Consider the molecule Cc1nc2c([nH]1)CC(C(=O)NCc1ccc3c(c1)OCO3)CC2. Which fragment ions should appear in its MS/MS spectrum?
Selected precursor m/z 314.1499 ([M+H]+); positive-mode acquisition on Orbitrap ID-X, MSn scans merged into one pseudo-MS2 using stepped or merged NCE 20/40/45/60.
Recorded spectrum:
+++ (30-100%): 51.0229 [C4H3+] / 135.0437 [C8H7O2+] / 314.1500 [C17H20N3O3+] | ++ (5-30%): 77.0385 [C6H5+] / 79.0540 [C6H7+] / 95.0490 [C6H7O+] / 105.0333 [C7H5O+] / 105.0446 [C6H5N2+] / 135.0913 [C8H11N2+] | + (0-5%): 53.0385 [C4H5+] / 67.0541 [C5H7+] / 94.0649 [C6H8N+]
